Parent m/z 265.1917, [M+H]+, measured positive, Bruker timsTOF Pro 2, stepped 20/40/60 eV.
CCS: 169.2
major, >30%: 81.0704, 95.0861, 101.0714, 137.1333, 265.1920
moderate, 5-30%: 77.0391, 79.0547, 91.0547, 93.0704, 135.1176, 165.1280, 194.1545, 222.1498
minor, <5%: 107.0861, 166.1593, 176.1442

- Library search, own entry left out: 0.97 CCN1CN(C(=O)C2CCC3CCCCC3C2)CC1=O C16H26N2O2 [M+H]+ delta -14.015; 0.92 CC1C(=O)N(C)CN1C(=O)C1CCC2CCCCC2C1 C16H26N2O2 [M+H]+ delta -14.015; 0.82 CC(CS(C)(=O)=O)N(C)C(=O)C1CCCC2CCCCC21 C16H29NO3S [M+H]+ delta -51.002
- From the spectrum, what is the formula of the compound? C15H24N2O2
- SMILES: CN1CN(C(=O)C2CCC3CCCCC3C2)CC1=O
